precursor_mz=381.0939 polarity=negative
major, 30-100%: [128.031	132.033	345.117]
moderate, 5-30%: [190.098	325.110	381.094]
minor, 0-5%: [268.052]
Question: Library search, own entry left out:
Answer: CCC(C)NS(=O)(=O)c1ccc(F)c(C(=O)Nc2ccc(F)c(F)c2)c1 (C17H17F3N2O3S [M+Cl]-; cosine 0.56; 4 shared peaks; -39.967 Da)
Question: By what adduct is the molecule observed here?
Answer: [M+Cl]-
Question: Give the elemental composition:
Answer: C17H16F2N4O2
Question: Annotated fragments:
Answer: 345.117 C17H15F2N4O2-; 325.110 C17H14FN4O2-; 190.098 C10H12N3O-; 128.031 C6H4F2N-
Question: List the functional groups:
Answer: tertiary amine, urea, benzene ring, aryl fluoride
Question: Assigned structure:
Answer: Fc1cccc(F)c1NC(=O)Nc1ccc2onc(CN(C)C)c2c1
Question: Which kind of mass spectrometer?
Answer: Orbitrap ID-X
Question: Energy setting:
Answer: NCE 15/20/60 merged
